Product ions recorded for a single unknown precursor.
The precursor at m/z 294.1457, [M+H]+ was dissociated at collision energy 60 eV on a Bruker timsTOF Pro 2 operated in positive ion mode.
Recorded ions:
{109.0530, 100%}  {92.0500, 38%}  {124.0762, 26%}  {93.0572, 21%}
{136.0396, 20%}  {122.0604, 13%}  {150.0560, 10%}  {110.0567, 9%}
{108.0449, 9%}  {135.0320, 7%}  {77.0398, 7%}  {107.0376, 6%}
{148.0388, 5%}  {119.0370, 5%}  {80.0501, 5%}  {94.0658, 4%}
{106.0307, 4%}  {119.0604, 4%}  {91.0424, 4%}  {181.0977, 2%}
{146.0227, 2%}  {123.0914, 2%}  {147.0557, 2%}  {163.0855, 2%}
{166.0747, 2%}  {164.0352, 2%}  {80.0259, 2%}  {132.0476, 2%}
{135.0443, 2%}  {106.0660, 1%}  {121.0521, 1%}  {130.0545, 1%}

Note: [M+H]+ assumed; M = 294.1457 - 1.0073 = 293.1384 Da.
Considering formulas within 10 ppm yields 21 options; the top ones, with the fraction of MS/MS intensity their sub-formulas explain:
C14H19N3O4 +3.0 ppm, 98%
C12H16FN7O -5.5 ppm, 95%
C14H20ClN5 -7.8 ppm, 95%
m/z 181.0977 cannot arise from C14H20ClN5, but from C14H19N3O4 it is readily C9H13N2O2+.
Top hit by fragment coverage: C14H19N3O4 [+3.0 ppm, RDBE 7]
So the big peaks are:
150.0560 C8H8NO2+, loss of C6H12N2O2
124.0762 C7H10NO+, loss of C7H10N2O3
122.0604 C7H8NO+, loss of C7H12N2O3
93.0572 C6H7N+, loss of C8H13N2O4
92.0500 C6H6N+, loss of C8H14N2O4
Fragments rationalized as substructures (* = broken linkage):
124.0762 *Nc1cc(*)ccc1OC
122.0604 *Nc1cc(*)ccc1OC
Assigned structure O(C)c1ccc(C(=O)NC)cc1NC(=O)CNC(=O)CC; molecular formula C14H19N3O4.
